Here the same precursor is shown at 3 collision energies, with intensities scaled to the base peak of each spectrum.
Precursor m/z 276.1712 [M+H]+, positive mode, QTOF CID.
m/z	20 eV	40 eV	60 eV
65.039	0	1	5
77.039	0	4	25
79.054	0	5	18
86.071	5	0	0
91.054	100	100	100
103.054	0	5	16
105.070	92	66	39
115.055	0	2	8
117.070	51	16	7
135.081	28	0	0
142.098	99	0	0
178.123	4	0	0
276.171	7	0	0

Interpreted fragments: 142.098 C6H12N3O+, 135.081 C9H11O+, 117.070 C9H9+, 105.070 C8H9+, 103.054 C8H7+, 91.054 C7H7+, 79.054 C6H7+, 77.039 C6H5+. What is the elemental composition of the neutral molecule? C15H21N3O2. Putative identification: 3-{[(5-ethyl-1,2,4-oxadiazol-3-yl)methyl](methyl)amino}-3-phenylpropan-1-ol. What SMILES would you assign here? CCc1nc(CN(C)C(CCO)c2ccccc2)no1.
